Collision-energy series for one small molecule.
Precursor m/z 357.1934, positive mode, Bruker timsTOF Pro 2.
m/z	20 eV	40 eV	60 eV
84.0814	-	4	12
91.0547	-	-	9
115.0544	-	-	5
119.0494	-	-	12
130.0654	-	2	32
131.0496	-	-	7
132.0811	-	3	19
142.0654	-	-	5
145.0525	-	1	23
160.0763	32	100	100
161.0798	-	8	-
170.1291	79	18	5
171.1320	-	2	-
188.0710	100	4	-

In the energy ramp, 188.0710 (C11H10NO2+) starts as the base peak and 160.0763 (C10H10NO+) ends as it.
Question: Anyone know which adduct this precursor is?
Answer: [M+H]+
Question: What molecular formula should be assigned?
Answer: C19H24N4O3
Question: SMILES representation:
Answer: O=C(CN1CCc2ccccc2C1=O)N1CCCC(N2CCNC2=O)C1
